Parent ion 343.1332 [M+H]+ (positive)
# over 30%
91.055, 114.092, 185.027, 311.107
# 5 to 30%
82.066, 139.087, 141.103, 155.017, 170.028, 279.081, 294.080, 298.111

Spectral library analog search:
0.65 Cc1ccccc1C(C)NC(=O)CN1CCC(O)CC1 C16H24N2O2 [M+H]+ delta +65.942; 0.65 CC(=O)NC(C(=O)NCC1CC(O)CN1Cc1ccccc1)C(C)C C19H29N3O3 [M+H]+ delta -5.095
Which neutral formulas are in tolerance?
C8H19F5N6OS (-0.6 ppm), C15H19F5O3 (+1.4 ppm), C15H22N2O5S (+2.9 ppm), C12H20F2N2O7 (+6.0 ppm), C16H23FN2OS2 (+6.8 ppm); 73 CHNOPSFCl formulas within 10 ppm
What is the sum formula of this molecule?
C15H22N2O5S
Annotate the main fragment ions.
311.107 C14H19N2O4S+; 185.027 C8H9O3S+; 139.087 C7H11N2O+; 114.092 C6H12NO+; 91.055 C7H7+
Functional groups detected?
amide; methoxy; sulfonamide; benzene ring; pyrrolidine
Identify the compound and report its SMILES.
COCc1ccccc1S(=O)(=O)N1CCCC1(COC)C(N)=O
Q: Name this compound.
2-(methoxymethyl)-1-[2-(methoxymethyl)benzenesulfonyl]pyrrolidine-2-carboxamide
MS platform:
Bruker timsTOF Pro 2
Energy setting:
20/40/60 eV combined
Collision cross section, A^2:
166.6
